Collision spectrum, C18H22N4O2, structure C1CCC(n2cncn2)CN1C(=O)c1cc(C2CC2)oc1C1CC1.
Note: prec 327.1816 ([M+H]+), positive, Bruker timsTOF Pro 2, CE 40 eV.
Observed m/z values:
* 79.055 <13>
* 91.055 <53>
* 105.070 <58>
* 117.071 <12>
* 119.086 <32>
* 129.071 <9>
* 147.081 <100>
* 175.076 <61>
